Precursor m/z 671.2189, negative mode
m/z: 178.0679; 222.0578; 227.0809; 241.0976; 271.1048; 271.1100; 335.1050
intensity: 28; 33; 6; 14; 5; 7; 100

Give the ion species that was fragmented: [2M-H]-. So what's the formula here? C16H17FN2O5. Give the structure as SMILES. O=C(O)C1COCCN1C(=O)c1cc(N2CCCC2=O)ccc1F. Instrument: Bruker timsTOF Pro 2. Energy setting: 40 eV. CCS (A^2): 241.2.
